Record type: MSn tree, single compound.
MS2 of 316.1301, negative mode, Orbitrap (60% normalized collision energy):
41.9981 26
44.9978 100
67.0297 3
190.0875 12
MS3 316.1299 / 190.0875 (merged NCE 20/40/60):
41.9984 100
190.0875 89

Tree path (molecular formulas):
C16H18N3O4-, minus C5H6N2O2 gives C11H12NO2-
- How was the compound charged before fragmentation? [M+HCOO]-
- Chemical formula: C15H17N3O2
- Resolved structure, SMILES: CC1(C)COc2ccc(C(=O)NCc3ccn[nH]3)cc21
